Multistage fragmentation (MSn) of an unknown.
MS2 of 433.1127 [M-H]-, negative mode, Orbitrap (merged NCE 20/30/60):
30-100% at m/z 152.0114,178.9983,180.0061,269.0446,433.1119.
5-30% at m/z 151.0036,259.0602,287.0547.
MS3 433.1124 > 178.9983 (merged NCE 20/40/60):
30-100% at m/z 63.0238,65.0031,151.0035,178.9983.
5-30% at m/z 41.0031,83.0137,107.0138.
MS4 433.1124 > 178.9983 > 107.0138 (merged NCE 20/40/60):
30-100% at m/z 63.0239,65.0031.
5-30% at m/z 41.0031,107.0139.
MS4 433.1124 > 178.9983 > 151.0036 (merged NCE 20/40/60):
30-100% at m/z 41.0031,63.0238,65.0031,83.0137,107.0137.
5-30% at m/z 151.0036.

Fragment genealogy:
C21H21O10- -(C13H18O5)-> C8H3O5- -(C2O3)-> C6H3O2-
C21H21O10- -(C13H18O5)-> C8H3O5- -(CO)-> C7H3O4-
1. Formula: C21H22O10
2. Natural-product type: Shikimates and Phenylpropanoids; Flavonoids; Dihydroflavonols
3. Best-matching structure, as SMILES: CC1OC(OC2C(=O)c3c(O)cc(O)cc3OC2c2ccc(O)cc2)C(O)C(O)C1O
4. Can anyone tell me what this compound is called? Engeletin
